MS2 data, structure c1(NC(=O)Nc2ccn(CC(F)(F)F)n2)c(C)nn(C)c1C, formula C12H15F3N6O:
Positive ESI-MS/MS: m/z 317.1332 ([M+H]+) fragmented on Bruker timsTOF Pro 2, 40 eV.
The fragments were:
30-100% at m/z 152.083.
5-30% at m/z 166.060,146.053,109.077.
0-5% at m/z 96.056,83.061,95.061,137.059,110.084,126.103,124.088.
